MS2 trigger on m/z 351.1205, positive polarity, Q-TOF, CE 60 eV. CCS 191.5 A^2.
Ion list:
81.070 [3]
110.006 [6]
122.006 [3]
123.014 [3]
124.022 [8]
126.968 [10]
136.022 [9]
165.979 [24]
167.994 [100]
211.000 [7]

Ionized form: [M+H]+. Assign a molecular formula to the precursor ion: C17H23N2O2S2+. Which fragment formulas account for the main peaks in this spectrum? 211.000 C8H7N2OS2+, 167.994 C7H6NS2+, 165.979 C7H4NS2+. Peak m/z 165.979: C7H4NS2+. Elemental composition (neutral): C17H22N2O2S2. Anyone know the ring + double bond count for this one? 8. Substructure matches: amide; alcohol; thiophene; thiazole. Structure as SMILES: O=C(NC(CCO)C1CCCCC1)c1cnc(-c2ccsc2)s1. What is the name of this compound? N-(1-cyclohexyl-3-hydroxypropyl)-2-(thiophen-3-yl)-1,3-thiazole-5-carboxamide.
